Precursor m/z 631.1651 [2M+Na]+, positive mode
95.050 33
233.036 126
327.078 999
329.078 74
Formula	C15H16N2O3S
Fragments	95.050 C6H7O+
Smiles	Cc1ccc(CN(C)S(=O)(=O)Cc2ccccc2C#N)o1
Instrument	Bruker timsTOF Pro 2
Collision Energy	20/40/60 eV combined
Ccs	241.3
